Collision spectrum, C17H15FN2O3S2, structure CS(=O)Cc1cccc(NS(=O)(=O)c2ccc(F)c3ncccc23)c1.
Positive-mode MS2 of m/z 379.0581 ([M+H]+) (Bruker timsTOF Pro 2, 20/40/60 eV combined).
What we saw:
147.0484,57|249.0821,18|250.0899,52
251.0978,100|316.0679,96 <C16H13FN2O2S+>|379.0585,25 <C17H16FN2O3S2+>
CCS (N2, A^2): 171.4
